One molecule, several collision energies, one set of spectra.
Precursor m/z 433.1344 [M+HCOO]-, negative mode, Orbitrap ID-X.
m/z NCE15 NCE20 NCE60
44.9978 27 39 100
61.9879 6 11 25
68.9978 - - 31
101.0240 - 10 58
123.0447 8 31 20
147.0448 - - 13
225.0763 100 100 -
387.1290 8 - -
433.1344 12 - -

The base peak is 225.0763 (C11H13O5-) when the collision energy is low and 44.9978 (CHO2-) when it is high.
fragments: 225.0763 C11H13O5-, 147.0448 C9H7O2-, 123.0447 C7H7O2-, 101.0240 C4H5O3-, 68.9978 C3HO2-, 44.9978 CHO2-
formula: C17H24O10
class: Lipids and lipid-like molecules > Prenol lipids > Terpene glycosides
np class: Terpenoids; Monoterpenoids; Iridoids monoterpenoids
smiles: COC(=O)C1=COC(OC2OC(CO)C(O)C(O)C2O)C2C(CO)=CCC12
name: Geniposide
